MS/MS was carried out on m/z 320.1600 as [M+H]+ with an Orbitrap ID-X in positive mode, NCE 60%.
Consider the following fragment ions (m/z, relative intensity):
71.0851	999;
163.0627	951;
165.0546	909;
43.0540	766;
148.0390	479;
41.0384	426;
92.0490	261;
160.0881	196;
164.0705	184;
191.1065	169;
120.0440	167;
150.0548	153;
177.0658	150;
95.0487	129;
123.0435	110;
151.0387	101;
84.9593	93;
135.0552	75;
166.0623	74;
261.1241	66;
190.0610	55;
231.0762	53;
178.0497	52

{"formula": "C16H21N3O4", "rdbe": "8", "groups": "amide, methoxy, benzene ring", "smiles": "CCC(CC)C(=O)Nc1nonc1-c1ccc(OC)c(OC)c1", "name": "N-[4-(3,4-dimethoxyphenyl)-1,2,5-oxadiazol-3-yl]-2-ethylbutanamide"}
